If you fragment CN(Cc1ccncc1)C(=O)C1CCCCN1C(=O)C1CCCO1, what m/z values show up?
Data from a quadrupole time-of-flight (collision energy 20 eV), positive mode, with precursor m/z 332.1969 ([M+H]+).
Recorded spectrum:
{332.1983 : 37 C18H26N3O3+, 210.1133 : 999 C11H16NO3+, 182.1188 : 703 C10H16NO2+, 84.0817 : 68 C5H10N+}
